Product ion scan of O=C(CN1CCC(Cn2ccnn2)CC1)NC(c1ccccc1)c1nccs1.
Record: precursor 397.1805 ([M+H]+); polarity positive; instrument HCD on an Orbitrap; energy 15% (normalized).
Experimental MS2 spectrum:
mass_to_charge: [174.0370, 179.1289, 328.1476, 397.1805]
RelativeIntensity: [13, 23, 100, 45]
